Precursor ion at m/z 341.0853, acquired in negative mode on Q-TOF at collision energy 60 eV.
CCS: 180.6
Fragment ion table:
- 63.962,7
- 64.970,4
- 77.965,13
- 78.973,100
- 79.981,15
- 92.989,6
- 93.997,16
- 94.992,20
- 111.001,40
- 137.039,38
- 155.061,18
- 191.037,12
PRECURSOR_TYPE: [M-H]-. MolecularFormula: C14H19ClN4O2S. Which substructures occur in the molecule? sulfonamide, benzene ring, imidazole, aryl chloride. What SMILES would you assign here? CCCNS(=O)(=O)NCC(c1ccc(Cl)cc1)n1ccnc1.
